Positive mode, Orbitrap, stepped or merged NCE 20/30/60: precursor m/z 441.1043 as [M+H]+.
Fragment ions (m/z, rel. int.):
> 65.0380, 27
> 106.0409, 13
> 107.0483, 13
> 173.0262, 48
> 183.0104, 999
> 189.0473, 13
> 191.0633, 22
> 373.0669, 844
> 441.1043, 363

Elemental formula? C21H20N4O3S2. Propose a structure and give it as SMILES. CS(=O)(=O)c1cccc(C(=O)N(CCCn2ccnc2)c2nc3ccccc3s2)c1.
